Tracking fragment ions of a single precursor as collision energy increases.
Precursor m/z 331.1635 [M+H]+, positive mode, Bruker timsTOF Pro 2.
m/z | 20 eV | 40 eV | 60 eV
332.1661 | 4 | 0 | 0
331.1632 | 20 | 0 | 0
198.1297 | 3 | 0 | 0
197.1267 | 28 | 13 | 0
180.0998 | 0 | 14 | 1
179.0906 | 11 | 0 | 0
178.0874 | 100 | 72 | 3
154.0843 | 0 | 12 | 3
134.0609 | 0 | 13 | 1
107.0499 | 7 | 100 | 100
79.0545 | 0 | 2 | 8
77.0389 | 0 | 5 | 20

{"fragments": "197.1267 C8H16F3N2+, 180.0998 C8H13F3N+, 178.0874 C10H12NO2+, 154.0843 C6H11F3N+, 77.0389 C6H5+", "formula": "C16H21F3N2O2", "smiles": "C(N1CCN(C(=O)Cc2cccc(O)c2)C(C)(C)C1)C(F)(F)F"}
